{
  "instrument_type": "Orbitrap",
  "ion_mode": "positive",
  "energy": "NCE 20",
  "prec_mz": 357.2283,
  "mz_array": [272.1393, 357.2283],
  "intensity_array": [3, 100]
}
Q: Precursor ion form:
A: [M+H]+
Q: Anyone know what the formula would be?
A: C20H28N4O2
Q: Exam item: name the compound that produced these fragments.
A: N-CYCLOPENTYL-1-{2,5,6-TRIMETHYLFURO[2,3-D]PYRIMIDIN-4-YL}PIPERIDINE-3-CARBOXAMIDE
Q: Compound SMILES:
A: Cc1nc(N2CCCC(C(=O)NC3CCCC3)C2)c2c(C)c(C)oc2n1
